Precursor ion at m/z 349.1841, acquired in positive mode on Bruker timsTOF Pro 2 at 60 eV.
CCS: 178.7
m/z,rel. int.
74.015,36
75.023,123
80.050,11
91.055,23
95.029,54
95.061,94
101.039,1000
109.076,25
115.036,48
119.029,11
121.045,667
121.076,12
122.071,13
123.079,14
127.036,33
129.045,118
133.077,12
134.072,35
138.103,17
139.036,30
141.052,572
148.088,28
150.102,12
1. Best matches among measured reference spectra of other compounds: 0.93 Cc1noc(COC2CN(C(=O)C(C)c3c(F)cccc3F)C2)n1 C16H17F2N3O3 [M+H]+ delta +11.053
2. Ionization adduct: [M+H]+
3. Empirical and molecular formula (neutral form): C18H22F2N4O
4. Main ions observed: 141.052 C8H7F2+, 121.045 C8H6F+, 101.039 C8H5+
5. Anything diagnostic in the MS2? 91.055 = benzyl/tropylium
6. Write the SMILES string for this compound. CN1C(=O)CCC(NCCc2ccc(F)cc2F)C1c1ccnn1C
